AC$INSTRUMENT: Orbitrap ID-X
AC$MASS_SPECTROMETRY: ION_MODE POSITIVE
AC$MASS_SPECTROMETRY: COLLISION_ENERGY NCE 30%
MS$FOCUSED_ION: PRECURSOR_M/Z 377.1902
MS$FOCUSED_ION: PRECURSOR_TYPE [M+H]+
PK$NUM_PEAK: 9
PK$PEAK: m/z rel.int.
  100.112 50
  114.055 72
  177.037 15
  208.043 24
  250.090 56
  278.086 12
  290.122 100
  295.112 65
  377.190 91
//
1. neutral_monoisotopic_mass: 376.1821
2. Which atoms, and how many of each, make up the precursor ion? C20H29N2O3S+
3. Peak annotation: 295.112 C14H19N2O3S+; 290.122 C16H20NO2S+; 278.086 C14H16NO3S+; 250.090 C13H16NO2S+; 208.043 C10H10NO2S+; 177.037 C10H9OS+; 114.055 C5H8NO2+; 100.112 C6H14N+
4. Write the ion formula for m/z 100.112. C6H14N+
5. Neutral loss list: C4H9NO (morpholine) to 290.122
6. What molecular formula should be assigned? C20H28N2O3S
7. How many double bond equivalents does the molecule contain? 8
8. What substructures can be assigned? amide, morpholine, thiophene
9. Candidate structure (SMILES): O=C(NC1CCCCC1)C1CCc2sc(C(=O)N3CCOCC3)cc2C1
10. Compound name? N-CYCLOHEXYL-2-(MORPHOLINE-4-CARBONYL)-4,5,6,7-TETRAHYDRO-1-BENZOTHIOPHENE-5-CARBOXAMIDE
